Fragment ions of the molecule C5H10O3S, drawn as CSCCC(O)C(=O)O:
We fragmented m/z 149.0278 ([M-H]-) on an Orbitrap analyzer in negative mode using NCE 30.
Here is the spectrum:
#M/Z;intensity
43.0184;0.04
46.9955;1.00
57.0340;0.03
101.0238;0.06
149.0270;0.08
